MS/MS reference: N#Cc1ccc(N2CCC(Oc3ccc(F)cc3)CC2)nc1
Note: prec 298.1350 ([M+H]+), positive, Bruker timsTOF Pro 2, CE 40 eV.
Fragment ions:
103.029, 18
130.041, 7
132.056, 100
144.056, 11
146.072, 14
158.072, 65
172.087, 6
186.103, 19
